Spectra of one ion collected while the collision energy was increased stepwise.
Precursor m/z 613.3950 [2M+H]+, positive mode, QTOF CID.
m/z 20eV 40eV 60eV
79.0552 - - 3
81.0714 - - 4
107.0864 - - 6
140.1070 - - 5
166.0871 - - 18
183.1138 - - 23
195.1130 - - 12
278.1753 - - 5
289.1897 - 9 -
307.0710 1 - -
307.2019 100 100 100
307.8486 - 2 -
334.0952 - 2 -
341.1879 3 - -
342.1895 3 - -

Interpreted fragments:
307.2019 C17H27N2O3+; 195.1130 C10H15N2O2+; 183.1138 C9H15N2O2+; 166.0871 C9H12NO2+
Identify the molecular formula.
C17H26N2O3
Report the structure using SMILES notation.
Cc1nc(CC(C)C)oc1C(=O)N1CCC(O)C12CCCC2
